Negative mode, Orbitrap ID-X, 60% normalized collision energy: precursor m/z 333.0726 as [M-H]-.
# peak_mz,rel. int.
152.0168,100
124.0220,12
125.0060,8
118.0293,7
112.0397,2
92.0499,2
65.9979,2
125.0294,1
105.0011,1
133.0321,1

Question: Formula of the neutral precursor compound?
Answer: C16H18N2O2S2
Question: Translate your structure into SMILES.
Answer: CCOC(=O)c1c(NC(=S)Nc2ccccc2)sc(C)c1C
